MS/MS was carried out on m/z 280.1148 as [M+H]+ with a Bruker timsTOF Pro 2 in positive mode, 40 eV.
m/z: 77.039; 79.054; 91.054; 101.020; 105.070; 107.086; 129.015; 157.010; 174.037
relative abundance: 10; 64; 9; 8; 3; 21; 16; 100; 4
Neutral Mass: 279.1071
Formula: C15H15F2NO2
Name: 2,6-difluoro-3-hydroxy-N-{tricyclo[3.2.1.0,2,4]octan-3-yl}benzamide
Smiles: O=C(NC1C2C3CCC(C3)C12)c1c(F)ccc(O)c1F
